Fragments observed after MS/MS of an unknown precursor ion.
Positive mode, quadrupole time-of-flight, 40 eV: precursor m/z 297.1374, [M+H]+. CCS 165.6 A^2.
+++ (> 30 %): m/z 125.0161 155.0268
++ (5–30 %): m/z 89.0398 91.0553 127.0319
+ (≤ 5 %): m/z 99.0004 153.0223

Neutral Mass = 296.1292
Precursor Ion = C15H22ClN2O2+
Fragments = 155.0268 C8H8ClO+, 127.0319 C7H8Cl+, 125.0161 C7H6Cl+
Diagnostic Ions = 125.0161 = chlorobenzyl, 91.0553 = benzyl/tropylium
Formula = C15H21ClN2O2
Rdbe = 6
Groups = amide, methoxy, secondary amine, benzene ring, piperidine, aryl chloride
Smiles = COc1cccc(Cl)c1CNC1CCN(C(C)=O)CC1
